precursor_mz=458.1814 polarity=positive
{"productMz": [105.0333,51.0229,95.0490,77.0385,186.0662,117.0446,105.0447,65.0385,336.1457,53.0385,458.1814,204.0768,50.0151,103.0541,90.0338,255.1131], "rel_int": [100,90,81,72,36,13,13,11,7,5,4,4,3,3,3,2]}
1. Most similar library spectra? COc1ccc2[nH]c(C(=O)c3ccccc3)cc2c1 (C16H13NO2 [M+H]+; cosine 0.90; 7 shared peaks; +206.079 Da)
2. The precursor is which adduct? [M+H]+
3. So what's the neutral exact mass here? 457.1750
4. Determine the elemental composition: C25H23N5O4
5. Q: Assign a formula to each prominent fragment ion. 186.0662 C10H8N3O+; 105.0333 C7H5O+; 77.0385 C6H5+
6. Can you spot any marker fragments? 105.0333 = benzoyl; 77.0385 = phenyl
7. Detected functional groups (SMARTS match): amide, methoxy, benzene ring
8. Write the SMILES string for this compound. COc1cc(NC(=O)c2nn(-c3ccccc3)nc2C)c(OC)cc1NC(=O)c1ccccc1
9. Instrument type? Orbitrap ID-X, MSn scans merged into one pseudo-MS2
10. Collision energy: NCE 20/30/40/60 merged
